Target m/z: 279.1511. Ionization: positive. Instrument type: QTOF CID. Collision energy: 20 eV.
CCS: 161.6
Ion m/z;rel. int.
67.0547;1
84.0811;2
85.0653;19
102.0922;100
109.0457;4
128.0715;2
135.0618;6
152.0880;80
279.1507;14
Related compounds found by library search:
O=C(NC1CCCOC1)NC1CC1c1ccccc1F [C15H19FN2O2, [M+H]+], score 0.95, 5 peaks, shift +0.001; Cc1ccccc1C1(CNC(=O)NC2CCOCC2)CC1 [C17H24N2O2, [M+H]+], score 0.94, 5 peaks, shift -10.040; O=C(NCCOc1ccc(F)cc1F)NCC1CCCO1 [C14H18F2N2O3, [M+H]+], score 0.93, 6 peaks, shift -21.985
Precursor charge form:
[M+H]+
Neutral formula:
C15H19FN2O2
Which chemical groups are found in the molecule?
urea; benzene ring; aryl fluoride
Structure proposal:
O=C(NCC1CCCO1)NC1CC1c1ccccc1F
